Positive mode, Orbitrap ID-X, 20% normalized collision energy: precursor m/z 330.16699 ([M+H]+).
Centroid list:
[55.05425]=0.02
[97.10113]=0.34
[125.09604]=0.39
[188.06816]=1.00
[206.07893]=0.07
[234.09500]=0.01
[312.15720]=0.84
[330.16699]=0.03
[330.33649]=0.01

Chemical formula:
C17H22F3NO2
Fragmentation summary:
312.15720 C17H21F3NO+, 206.07893 C9H11F3NO+, 188.06816 C9H9F3N+, 125.09604 C8H13O+, 97.10113 C7H13+
Can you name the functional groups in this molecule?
amide, alcohol, benzene ring, trifluoromethyl
Give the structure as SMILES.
c1(C(O)CNC(=O)CC2CCCCC2)ccc(C(F)(F)F)cc1
